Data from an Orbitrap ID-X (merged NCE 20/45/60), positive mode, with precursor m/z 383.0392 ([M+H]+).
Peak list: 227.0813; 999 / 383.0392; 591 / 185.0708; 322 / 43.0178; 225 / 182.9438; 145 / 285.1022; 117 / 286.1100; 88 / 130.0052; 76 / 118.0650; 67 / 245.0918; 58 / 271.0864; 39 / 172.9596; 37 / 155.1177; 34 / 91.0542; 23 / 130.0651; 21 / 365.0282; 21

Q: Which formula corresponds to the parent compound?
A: C19H15BrN2O2
Q: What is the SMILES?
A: CC(=O)c1nn(-c2cccc(C)c2)cc1C(=O)c1cccc(Br)c1
